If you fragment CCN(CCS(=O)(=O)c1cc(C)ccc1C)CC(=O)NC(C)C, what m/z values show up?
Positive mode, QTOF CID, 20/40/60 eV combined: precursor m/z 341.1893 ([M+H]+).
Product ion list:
84.0814 16
105.0706 9
254.1218 100
341.1900 41
